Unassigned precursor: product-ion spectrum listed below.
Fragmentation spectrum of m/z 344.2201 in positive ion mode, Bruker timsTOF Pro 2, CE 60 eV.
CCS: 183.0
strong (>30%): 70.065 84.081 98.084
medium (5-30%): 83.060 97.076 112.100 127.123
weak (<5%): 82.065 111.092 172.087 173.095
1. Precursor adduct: [M+H]+
2. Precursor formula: C17H26N7O+
3. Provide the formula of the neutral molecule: C17H25N7O
4. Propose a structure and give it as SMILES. Cc1ccc(NC(=O)C(C)N2CCN(C)CC2)cc1-n1nnnc1C
